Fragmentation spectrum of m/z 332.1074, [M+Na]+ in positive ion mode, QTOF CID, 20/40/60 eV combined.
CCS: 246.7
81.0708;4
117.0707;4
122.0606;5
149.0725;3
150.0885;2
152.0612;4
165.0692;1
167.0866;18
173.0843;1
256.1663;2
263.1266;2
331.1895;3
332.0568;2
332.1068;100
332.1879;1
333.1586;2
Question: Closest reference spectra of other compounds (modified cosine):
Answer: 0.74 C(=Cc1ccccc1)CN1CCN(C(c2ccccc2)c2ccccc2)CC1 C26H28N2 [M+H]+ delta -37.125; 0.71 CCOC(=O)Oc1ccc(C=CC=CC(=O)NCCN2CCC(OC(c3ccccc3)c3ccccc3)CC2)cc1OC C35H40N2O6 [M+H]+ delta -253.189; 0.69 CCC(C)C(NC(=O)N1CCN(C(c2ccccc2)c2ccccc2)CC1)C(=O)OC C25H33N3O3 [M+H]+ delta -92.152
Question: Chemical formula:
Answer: C16H17F2NO3
Question: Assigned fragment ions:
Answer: 167.0866 C10H12FO+
Question: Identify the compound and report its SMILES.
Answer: Cc1ccoc1C(=O)NCC(CO)Cc1ccc(F)c(F)c1
Question: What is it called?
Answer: N-{2-[(3,4-difluorophenyl)methyl]-3-hydroxypropyl}-3-methylfuran-2-carboxamide
